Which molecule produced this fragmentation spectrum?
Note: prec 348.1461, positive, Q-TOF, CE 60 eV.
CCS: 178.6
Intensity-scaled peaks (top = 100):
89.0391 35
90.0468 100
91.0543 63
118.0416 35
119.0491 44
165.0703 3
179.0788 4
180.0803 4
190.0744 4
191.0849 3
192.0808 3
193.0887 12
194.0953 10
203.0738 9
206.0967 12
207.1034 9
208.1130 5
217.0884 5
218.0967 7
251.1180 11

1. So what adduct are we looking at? [M+H]+
2. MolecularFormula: C19H17N5O2
3. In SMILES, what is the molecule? O=C(Nc1ccc2c(c1)C(=O)NCC2)c1ccc(Cn2cncn2)cc1
